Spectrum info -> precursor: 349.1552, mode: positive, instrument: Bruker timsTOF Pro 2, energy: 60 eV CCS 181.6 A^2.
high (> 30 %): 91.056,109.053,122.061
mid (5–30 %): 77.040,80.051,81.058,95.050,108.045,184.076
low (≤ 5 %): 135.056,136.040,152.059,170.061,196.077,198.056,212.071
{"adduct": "[M+H]+", "neutral_mass": "348.1474", "precursor_ion": "C21H21N2O3+", "fragments": "122.061 C7H8NO+, 109.053 C6H7NO+, 108.045 C6H6NO+, 95.050 C6H7O+, 91.056 C7H7+, 81.058 C5H7N+, 80.051 C5H6N+, 77.040 C6H5+", "diagnostic_ions": "91.056 = benzyl/tropylium, 77.040 = phenyl", "formula": "C21H20N2O3", "rdbe": "13", "groups": "amide, benzene ring, pyridine", "smiles": "c1cccc(COc2ccccc2CNC(=O)c2ccn(C)c(=O)c2)c1"}
